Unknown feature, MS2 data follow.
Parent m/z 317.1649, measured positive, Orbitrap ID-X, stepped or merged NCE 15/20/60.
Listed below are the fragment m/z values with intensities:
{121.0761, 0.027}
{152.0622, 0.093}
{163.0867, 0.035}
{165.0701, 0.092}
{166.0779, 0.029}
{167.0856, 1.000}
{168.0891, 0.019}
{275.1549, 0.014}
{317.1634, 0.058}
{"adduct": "[M+H]+", "formula": "C21H20N2O", "smiles": "c1(CNc2ccc(NC(C)=O)cc2)ccc(-c2ccccc2)cc1"}
